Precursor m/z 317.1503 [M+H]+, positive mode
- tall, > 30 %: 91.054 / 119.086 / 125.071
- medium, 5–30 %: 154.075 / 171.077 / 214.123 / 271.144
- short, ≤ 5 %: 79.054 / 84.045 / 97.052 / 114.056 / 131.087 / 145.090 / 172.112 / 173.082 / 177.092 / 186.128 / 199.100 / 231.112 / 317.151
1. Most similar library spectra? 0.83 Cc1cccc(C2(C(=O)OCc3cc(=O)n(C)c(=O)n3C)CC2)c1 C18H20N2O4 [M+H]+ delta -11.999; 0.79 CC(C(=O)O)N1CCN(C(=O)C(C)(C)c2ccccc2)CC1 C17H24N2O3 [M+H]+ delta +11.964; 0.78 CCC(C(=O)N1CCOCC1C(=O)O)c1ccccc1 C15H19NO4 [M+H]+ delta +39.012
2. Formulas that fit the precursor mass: C17H20N2O4 (+2.3 ppm), C8H25N6O3PS (-5.1 ppm), C15H17FN6O (-5.6 ppm), C7H19ClF2N10 (-6.5 ppm); 47 CHNOPSFCl formulas within 10 ppm
3. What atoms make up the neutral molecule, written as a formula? C17H20N2O4
4. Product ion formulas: 271.144 C16H19N2O2+; 125.071 C6H9N2O+; 119.086 C9H11+
5. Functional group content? ester, benzene ring, pyrimidine
6. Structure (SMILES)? n1(C)c(=O)cc(COC(=O)C(C)(C)c2ccccc2)n(C)c1=O
7. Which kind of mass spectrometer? Bruker timsTOF Pro 2
8. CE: 40 eV
9. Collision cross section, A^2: 168.6
